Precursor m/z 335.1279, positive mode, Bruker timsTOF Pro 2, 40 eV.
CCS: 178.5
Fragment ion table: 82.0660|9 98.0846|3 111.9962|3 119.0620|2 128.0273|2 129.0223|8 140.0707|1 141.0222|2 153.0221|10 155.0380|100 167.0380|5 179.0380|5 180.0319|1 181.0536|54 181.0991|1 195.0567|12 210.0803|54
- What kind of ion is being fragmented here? [M+H]+
- What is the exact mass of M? 334.1197
- Ion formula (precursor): C16H20ClN4O2+
- Major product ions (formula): 210.0803 C10H13ClN3+; 181.0536 C9H10ClN2+; 155.0380 C7H8ClN2+; 153.0221 C7H6ClN2+; 82.0660 C5H8N+
- m/z 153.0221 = C7H6ClN2+
- what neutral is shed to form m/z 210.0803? C6H7NO2
- Best-fit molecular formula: C16H19ClN4O2
- RDBE: 9
- Functional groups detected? tertiary amine, aniline nitrogen, pyridine, piperazine, aryl chloride
- Annotated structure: Clc1cccnc1N1CCN(Cc2noc3c2COCC3)CC1
